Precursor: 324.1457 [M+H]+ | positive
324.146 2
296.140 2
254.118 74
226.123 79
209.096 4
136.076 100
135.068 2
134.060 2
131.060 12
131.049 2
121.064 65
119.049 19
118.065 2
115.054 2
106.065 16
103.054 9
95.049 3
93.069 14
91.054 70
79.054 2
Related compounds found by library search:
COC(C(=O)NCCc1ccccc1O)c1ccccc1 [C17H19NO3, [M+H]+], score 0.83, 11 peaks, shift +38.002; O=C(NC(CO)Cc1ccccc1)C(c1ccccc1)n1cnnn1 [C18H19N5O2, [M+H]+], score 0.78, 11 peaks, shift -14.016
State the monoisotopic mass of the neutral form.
323.1382
Possible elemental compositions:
C9H19ClFN9O (-0.3 ppm), C17H17N5O2 (+0.6 ppm), C11H22ClF4N3O (-1.0 ppm), C9H21N7O4S (+2.6 ppm), C12H17F4N5O (+4.6 ppm); 17 CHNOPSFCl formulas within 5 ppm
Give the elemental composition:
C17H17N5O2
Q: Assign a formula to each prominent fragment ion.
254.118 C16H16NO2+; 226.123 C15H16NO+; 136.076 C8H10NO+; 121.064 C8H9O+; 119.049 C8H7O+; 106.065 C7H8N+; 93.069 C7H9+; 91.054 C7H7+
What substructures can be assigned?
amide; phenol; benzene ring
Predicted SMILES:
N(CCc1ccc(O)cc1)C(=O)C(c1ccccc1)n1cnnn1
Instrument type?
Orbitrap ID-X
CE:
NCE 15/20/60 merged
